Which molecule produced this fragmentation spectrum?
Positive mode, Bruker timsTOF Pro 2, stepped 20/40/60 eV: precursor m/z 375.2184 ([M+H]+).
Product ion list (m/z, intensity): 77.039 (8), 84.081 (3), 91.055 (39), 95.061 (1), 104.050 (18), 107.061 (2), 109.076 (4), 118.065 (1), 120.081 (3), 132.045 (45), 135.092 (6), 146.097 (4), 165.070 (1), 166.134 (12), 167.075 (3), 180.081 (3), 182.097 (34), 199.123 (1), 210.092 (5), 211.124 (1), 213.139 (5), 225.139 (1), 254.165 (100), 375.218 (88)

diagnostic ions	91.055 = benzyl/tropylium, 77.039 = phenyl
formula	C23H26N4O
groups	amide; tertiary amine; benzene ring; piperidine; pyrazole
smiles	Cn1cc(C2CCN(C(C(=O)Nc3ccccc3)c3ccccc3)CC2)cn1
